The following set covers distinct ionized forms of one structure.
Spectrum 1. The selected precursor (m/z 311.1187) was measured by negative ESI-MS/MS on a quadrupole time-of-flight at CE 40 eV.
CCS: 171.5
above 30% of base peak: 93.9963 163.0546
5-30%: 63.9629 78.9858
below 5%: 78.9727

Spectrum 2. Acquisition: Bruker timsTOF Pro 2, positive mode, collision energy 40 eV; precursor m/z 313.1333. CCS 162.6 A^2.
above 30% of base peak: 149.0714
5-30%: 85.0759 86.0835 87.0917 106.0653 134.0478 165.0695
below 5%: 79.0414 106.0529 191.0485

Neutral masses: 312.1260 from 311.1187 as [M-H]-, 312.1260 from 313.1333 as [M+H]+.
{"formula": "C13H20N4O3S", "fragments": "from the [M-H]- precursor, 163.0546 C5H11N2O2S-; 93.9963 CH4NO2S-; 78.9858 CH3O2S-; 63.9629 O2S-", "smiles": "CC(NC(=O)N1CCN(S(C)(=O)=O)CC1)c1cccnc1"}
